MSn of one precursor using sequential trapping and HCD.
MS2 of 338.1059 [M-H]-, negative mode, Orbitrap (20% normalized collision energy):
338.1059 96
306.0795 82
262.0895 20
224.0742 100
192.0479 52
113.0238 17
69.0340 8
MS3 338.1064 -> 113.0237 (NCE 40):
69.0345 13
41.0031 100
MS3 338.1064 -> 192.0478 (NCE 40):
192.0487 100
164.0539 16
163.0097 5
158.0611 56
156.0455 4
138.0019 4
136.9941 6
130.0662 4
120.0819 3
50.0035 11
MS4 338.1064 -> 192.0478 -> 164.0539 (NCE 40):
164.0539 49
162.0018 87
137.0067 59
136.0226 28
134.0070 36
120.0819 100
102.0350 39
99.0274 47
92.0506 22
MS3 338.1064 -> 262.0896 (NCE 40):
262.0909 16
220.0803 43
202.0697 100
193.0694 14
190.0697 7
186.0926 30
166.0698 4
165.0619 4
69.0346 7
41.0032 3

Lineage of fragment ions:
C16H20NO5S- -(C11H15NO2S)-> C5H5O3-
C16H20NO5S- -(C6H10O4)-> C10H10NOS- -(CO)-> C9H10NS-
C16H20NO5S- -(C2H4O3)-> C14H16NO2S-
formula: C16H21NO5S
smiles: C(CCC(=O)Nc1sc2c(c1C(=O)OC)CCCCC2)C(=O)O
name: 5-{[3-(methoxycarbonyl)-5,6,7,8-tetrahydro-4H-cyclohepta[b]thien-2-yl]amino}-5-oxopentanoic acid
